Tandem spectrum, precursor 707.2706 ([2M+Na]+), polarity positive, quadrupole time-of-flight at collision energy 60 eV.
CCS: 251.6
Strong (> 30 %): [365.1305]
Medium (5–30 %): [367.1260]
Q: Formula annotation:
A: C19H22N2O2S
